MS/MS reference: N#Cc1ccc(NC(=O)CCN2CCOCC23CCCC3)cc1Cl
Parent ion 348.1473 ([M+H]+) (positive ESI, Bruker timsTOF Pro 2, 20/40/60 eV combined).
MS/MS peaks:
(74.061 | 0.03); (79.055 | 0.03); (81.071 | 0.08); (86.061 | 0.03); (154.123 | 0.60); (250.075 | 0.21); (268.086 | 0.07); (348.149 | 1.00)
CCS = 190.7
